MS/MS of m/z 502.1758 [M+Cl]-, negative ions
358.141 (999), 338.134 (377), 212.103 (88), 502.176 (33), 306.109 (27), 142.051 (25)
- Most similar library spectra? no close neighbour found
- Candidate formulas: C17H37Cl2F2N5OS (0.0 ppm), C25H35ClFNO2S (+0.6 ppm), C22H30FN3O7 (-0.8 ppm), C21H33F3NO5P (+3.3 ppm), C18H37F3NO5PS (-3.9 ppm); 100 CHNOPSFCl formulas within 5 ppm
- MolecularFormula: C22H30FN3O7
- Tentative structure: COC(=O)CC(NC(=O)C(C)NC(=O)C(NC(=O)OCc1ccccc1)C(C)C)C(=O)CF
- Instrument: Orbitrap ID-X
- Which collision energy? 20% (normalized)
